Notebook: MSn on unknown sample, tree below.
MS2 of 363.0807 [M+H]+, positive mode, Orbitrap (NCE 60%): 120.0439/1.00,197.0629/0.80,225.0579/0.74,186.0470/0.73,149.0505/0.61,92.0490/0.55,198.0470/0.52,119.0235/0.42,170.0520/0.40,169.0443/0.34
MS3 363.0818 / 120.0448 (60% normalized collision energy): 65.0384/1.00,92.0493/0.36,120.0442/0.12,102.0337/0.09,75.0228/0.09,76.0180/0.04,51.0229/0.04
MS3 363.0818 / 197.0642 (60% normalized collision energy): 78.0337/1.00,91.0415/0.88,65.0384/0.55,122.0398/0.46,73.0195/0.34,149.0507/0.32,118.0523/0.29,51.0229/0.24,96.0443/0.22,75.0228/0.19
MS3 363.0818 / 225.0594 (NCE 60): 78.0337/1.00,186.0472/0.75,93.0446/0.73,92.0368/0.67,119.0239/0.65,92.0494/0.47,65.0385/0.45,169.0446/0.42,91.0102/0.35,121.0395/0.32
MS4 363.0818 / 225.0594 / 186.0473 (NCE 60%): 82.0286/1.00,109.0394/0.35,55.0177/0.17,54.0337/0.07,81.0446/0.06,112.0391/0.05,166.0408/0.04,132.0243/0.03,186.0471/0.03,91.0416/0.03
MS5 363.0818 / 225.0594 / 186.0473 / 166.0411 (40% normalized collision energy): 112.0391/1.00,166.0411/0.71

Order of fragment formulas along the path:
C17H14ClF2N4O+, minus C9H7ClO gives C8H7F2N4+
{"formula": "C17H13ClF2N4O", "smiles": "O=C(c1ccc2nnc(C(F)F)n2c1)N1CCC1c1ccc(Cl)cc1"}
